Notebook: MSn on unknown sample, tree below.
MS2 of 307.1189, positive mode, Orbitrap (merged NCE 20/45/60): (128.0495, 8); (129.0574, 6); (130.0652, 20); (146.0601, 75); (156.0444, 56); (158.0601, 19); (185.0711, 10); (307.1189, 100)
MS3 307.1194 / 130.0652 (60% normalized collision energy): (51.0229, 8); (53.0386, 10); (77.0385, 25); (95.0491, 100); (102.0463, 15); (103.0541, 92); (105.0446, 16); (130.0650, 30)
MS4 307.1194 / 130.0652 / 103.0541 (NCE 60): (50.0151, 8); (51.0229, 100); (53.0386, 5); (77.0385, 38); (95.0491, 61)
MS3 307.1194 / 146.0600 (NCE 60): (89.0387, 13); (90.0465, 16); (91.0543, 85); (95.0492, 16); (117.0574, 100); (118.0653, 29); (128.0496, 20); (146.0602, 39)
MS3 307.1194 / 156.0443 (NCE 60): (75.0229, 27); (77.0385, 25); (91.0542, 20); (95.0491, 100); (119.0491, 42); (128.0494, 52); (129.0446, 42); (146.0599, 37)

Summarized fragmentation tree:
C17H15N4O2+, minus C8H7N3O2 gives C9H8N+, minus CHN gives C8H7+
C17H15N4O2+, minus C7H9N3O gives C10H6NO+
{"adduct": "[M+H]+", "formula": "C17H14N4O2", "smiles": "c12nc[nH]c(=O)c1CCN(C(=O)c1cncc3ccccc13)C2"}
